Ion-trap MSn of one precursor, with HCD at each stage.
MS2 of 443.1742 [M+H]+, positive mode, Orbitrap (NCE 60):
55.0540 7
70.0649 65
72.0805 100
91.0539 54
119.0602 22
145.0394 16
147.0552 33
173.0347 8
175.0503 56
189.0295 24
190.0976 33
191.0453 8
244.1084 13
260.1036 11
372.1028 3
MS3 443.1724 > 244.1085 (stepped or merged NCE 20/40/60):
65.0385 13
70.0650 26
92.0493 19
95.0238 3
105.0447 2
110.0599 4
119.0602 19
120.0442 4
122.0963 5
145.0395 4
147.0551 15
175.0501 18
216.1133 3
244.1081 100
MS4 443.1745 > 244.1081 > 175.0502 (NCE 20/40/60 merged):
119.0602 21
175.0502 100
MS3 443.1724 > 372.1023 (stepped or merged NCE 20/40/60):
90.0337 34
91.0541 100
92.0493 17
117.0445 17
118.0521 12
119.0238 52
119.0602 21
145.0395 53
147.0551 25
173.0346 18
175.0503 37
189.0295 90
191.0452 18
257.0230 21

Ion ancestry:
C22H27N4O4S+ -(C9H13NO2S)-> C13H14N3O2+ -(C4H7N)-> C9H7N2O2+
C22H27N4O4S+ -(C4H9N)-> C18H18N3O4S+
Predicted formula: C22H26N4O4S. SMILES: Cc1oc(-c2[nH]ncc2C(=O)N2CCCC2)cc1S(=O)(=O)NCCCc1ccccc1. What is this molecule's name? 2-METHYL-N-(3-PHENYLPROPYL)-5-[4-(PYRROLIDINE-1-CARBONYL)-1H-PYRAZOL-5-YL]FURAN-3-SULFONAMIDE.
